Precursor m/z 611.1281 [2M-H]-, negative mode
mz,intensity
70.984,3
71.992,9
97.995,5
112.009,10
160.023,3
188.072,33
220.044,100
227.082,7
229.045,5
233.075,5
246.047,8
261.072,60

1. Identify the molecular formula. C14H14N2O4S
2. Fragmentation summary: 233.075 C12H13N2OS-, 229.045 C12H9N2OS-
3. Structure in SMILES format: COCc1cccc(C(=O)NCc2nc(C(=O)O)cs2)c1
4. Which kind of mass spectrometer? Bruker timsTOF Pro 2
5. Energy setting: 60 eV
6. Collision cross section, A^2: 235.9
